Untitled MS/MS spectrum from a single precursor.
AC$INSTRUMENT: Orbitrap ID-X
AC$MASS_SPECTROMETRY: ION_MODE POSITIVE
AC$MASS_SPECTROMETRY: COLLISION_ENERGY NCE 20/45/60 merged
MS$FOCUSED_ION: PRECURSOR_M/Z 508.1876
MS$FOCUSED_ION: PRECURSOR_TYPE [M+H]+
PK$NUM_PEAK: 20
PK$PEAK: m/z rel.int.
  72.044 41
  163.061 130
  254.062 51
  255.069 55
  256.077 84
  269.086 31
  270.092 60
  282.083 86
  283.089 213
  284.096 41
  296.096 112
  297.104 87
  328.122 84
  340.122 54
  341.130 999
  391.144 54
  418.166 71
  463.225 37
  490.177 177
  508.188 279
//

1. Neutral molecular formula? C23H25N9O3S
2. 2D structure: CNc1ccc(-c2nc(N3CCOCC3)c3sc(CN(C)c4ncc(C(=O)NO)cn4)cc3n2)cn1
